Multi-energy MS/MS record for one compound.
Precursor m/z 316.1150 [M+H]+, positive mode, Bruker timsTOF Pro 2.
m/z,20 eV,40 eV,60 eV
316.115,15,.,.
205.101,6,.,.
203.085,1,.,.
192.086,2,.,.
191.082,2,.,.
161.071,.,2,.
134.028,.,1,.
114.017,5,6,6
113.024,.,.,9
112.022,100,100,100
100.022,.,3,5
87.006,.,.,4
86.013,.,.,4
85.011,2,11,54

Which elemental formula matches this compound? C13H21N3O2S2. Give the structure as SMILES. Cc1ncsc1CNC1CCN(S(=O)(=O)C2CC2)CC1.
